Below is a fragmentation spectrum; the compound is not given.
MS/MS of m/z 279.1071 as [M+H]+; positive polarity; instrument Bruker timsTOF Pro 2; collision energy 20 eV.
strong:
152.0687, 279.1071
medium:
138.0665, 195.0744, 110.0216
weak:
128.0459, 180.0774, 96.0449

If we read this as [M+H]+, the neutral should be 279.1071 - 1.0073 = 278.0998 Da.
Mass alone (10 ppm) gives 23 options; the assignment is C10H13F3N4O2, error +2.7 ppm, RDBE 5.
Diagnostic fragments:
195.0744 C7H10F3N2O+, loss of C3H4N2O
152.0687 C6H9F3N+, loss of C4H5N3O2
138.0665 C6H8N3O+, loss of C4H6F3NO
128.0459 C4H6N3O2+, loss of C6H8F3N
110.0216 C3H3F3N+, loss of C7H11N3O2
Pieces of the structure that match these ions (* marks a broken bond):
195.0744 *C(=O)NC1CC(NCC(F)(F)F)C1
152.0687 *C1CC(NCC(F)(F)F)C1
128.0459 *NC(=O)c1noc(C)n1
110.0216 *C(*)NCC(F)(F)F
Correct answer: Cc1nc(C(=O)NC2CC(NCC(F)(F)F)C2)no1 with formula C10H13F3N4O2
